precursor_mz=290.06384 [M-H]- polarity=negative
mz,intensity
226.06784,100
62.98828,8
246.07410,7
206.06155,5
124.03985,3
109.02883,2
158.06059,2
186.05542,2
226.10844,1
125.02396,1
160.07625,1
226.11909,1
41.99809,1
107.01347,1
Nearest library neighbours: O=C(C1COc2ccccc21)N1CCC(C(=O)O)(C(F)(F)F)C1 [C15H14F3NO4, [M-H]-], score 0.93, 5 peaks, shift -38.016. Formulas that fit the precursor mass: C10H17N3O3S2 (-0.1 ppm), C8H17ClF2N3O2P (-1.3 ppm), C10H14F5NOS (-1.8 ppm), C12H12F3NO4 (-2.5 ppm); 23 CHNOPSFCl formulas within 5 ppm. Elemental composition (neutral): C12H12F3NO4. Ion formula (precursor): C12H11F3NO4-. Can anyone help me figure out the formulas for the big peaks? 246.07410 C11H11F3NO2-; 226.06784 C11H10F2NO2-; 206.06155 C11H9FNO2-. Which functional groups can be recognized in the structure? carboxylic acid, amide, pyrrolidine, furan, trifluoromethyl. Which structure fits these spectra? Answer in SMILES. Cc1ccc(C(=O)N2CCC(C(=O)O)(C(F)(F)F)C2)o1. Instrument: Orbitrap ID-X. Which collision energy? NCE 20.
